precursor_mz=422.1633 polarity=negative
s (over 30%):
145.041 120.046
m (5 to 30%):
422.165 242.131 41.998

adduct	[M-H]-
neutral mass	423.1707
candidate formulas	C22H22FN5O3 (-0.2 ppm), C17H31ClF4NO2P (-2.7 ppm), C17H30F5NOS2 (+4.0 ppm), C16H27ClFN5O5 (+5.0 ppm); 72 CHNOPSFCl formulas within 5 ppm
formula	C22H22FN5O3
diagnostic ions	41.998 = cyanate
groups	amide; urea; benzene ring; aryl fluoride
smiles	c1cc(NC(=O)N2CCCCCC2c2noc(-c3ccccc3)n2)cc(C(N)=O)c1F
instrument	Orbitrap ID-X, MSn scans merged into one pseudo-MS2
collision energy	stepped or merged NCE 20/30/40/60
